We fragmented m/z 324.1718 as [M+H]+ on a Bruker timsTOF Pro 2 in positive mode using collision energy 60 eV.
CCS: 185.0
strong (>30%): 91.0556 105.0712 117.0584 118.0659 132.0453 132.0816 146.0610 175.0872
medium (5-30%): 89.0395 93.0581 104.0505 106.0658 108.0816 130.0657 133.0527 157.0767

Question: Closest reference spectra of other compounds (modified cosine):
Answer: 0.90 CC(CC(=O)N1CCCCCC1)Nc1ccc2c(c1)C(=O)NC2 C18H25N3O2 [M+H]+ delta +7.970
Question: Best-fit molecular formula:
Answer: C19H21N3O2
Question: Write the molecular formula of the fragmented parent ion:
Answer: C19H22N3O2+
Question: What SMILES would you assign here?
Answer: Cc1ccccc1NC(=O)CC(C)Nc1ccc2c(c1)C(=O)NC2
